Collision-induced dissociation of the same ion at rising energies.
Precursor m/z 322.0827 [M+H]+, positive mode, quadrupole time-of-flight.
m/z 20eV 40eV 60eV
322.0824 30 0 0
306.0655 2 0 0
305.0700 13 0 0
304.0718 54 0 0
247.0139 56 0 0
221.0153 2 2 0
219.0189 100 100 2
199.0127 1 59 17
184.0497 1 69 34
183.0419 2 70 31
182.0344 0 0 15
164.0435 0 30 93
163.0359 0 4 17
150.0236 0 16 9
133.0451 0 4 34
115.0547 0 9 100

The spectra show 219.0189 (C10H7ClF3+) as the strongest signal at low energy, with 115.0547 (C9H7+) taking its place at high energy.
- Based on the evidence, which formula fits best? C14H15ClF3NO2
- In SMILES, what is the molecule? CC(O)CNC(=O)C1(c2cc(C(F)(F)F)ccc2Cl)CC1
